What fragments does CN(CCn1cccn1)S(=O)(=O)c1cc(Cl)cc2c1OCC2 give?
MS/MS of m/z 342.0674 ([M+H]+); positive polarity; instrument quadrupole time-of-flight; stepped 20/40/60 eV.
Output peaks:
{"mz": [89.0387, 98.9998, 118.0416, 125.0157, 141.0106, 153.0108, 169.0058, 188.0494, 216.9726, 274.0304, 342.0677], "I": [24, 10, 17, 100, 7, 86, 17, 10, 29, 69, 83], "assignment": ["C7H5+", "C5H4Cl+", "", "C7H6Cl+", "C7H6ClO+", "C8H6ClO+", "", "", "C8H6ClO3S+", "C11H13ClNO3S+", "C14H17ClN3O3S+"]}
